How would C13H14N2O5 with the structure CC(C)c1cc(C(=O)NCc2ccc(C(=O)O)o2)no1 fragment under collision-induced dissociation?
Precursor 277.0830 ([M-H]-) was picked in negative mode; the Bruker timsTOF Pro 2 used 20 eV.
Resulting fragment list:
Peak	m/z	norm. int.
1	110.0612	1000
2	137.0359	82
3	153.0669	36
4	162.0429	28
5	218.0697	96
6	233.0930	21
